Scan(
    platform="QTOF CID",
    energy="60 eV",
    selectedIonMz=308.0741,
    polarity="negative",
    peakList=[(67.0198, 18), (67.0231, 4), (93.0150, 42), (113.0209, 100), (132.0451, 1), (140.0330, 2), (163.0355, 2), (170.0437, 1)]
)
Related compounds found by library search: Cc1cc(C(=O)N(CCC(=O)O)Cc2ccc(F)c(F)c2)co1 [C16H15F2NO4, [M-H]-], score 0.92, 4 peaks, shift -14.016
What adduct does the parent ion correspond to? [M-H]-
Proposed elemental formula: C15H13F2NO4
Product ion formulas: 113.0209 C6H3F2-, 93.0150 C6H2F-
Propose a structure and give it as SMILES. O=C(O)CCN(Cc1ccc(F)c(F)c1)C(=O)c1ccoc1
